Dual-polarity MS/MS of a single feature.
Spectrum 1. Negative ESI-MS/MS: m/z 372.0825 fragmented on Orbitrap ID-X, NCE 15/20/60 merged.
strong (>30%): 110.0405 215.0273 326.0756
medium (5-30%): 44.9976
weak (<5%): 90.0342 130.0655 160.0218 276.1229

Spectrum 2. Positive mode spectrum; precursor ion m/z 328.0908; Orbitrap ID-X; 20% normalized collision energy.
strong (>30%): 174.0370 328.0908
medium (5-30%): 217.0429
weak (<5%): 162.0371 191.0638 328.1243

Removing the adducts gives 327.0843 from 372.0825 as [M+HCOO]-; 327.0835 from 328.0908 as [M+H]+.
Q: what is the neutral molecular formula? C17H14FN3OS
Assigned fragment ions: from the [M+H]+ precursor, 217.0429 C11H9N2OS+; 174.0370 C10H8NS+
Predicted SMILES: O=C(NCc1cccnc1-c1cccs1)Nc1ccccc1F
